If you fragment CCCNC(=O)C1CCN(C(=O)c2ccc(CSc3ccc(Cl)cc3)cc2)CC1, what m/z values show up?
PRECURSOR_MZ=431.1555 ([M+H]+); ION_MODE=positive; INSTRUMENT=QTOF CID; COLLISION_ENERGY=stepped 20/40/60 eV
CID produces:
431.156 (0.459)
261.014 (0.503)
233.019 (0.158)
153.140 (0.054)
118.042 (1.000)
110.097 (0.052)
90.046 (0.454)
89.039 (0.076)
CCS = 205.7
